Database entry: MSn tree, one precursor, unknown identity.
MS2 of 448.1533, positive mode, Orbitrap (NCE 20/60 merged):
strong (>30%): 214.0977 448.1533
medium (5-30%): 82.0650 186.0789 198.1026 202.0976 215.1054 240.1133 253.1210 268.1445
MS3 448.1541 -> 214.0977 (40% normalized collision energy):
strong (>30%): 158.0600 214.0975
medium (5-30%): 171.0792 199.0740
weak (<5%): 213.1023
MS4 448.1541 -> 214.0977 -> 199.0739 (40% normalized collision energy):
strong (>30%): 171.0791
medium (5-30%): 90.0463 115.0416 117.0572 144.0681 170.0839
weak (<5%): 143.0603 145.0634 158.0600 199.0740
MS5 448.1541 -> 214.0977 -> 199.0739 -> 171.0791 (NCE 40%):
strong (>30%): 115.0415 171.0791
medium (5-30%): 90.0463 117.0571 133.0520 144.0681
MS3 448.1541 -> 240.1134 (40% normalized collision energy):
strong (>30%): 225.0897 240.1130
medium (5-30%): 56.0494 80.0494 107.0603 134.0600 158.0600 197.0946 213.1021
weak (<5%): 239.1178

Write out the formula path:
C24H23ClN5O2+ -(C12H11ClN2O)-> C12H12N3O+ -(CH3)-> C11H9N3O+ -(CO)-> C10H9N3+
C24H23ClN5O2+ -(C10H9ClN2O)-> C14H14N3O+
Adduct: [M+H]+
Formula: C24H22ClN5O2
Smiles: COc1ccc(-c2cc(N3CCC(C(=O)Nc4cc(Cl)ccc4C#N)CC3)ncn2)cc1
